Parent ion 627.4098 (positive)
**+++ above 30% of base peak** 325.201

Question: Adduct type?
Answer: [2M+Na]+
Question: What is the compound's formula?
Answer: C17H26N4O
Question: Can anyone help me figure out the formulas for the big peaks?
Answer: 325.201 C17H26N4NaO+
Question: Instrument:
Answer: Bruker timsTOF Pro 2
Question: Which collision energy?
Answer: 40 eV
Question: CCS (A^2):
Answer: 256.0
